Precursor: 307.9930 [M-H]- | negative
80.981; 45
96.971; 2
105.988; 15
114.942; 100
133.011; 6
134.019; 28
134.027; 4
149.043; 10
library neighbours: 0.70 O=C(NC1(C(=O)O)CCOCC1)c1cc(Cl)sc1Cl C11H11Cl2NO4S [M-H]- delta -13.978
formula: C11H13Cl2NO3S
groups: carboxylic acid; amide; thiophene; aryl chloride
smiles: CCCC(C)(NC(=O)c1cc(Cl)sc1Cl)C(=O)O
instrument: Bruker timsTOF Pro 2
collision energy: 60 eV
ccs: 168.3
